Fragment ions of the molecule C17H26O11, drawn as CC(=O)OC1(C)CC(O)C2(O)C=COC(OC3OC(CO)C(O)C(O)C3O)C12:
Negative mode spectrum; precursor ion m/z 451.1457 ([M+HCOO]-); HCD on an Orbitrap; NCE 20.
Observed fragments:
44.998 (100), 59.013 (33), 89.024 (34), 119.035 (19), 161.045 (15), 165.055 (20), 179.056 (94), 183.066 (25)
